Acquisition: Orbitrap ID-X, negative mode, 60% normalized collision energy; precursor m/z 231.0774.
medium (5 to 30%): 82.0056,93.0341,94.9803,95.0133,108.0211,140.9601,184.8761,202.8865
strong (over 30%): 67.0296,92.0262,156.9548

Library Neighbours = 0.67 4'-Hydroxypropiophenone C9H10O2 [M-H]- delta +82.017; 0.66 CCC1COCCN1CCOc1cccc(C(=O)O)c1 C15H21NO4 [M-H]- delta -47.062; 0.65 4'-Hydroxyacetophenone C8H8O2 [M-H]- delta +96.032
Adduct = [M-H]-
Formula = C12H12N2O3
Fragments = 108.0211 C6H4O2-; 93.0341 C6H5O-; 92.0262 C6H4O-; 67.0296 C3H3N2-
Class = Benzenoids > Benzene and substituted derivatives > Benzoic acids and derivatives
Groups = carboxylic acid; benzene ring; imidazole
Smiles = O=C(O)c1ccc(OCCn2ccnc2)cc1
Name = Dazoxiben
